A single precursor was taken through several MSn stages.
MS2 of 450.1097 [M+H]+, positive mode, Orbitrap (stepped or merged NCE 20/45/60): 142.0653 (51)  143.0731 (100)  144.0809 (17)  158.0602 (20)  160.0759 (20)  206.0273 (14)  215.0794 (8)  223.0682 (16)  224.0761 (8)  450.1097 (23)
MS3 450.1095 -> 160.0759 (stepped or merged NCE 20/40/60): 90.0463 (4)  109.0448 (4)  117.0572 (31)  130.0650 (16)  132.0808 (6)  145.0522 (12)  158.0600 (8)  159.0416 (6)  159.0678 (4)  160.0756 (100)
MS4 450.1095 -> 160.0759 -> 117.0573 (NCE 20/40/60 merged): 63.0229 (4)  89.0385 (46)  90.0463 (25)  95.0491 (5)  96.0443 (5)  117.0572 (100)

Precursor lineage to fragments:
C21H19F3N3O3S+ -(C11H9F3N2O2S)-> C10H10NO+ -(C2H3O)-> C8H7N+
Question: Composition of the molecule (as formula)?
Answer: C21H18F3N3O3S
Question: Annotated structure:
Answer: Cc1ccc2ncccc2c1S(=O)(=O)N1CCNC(=O)C1c1ccc(C(F)(F)F)cc1
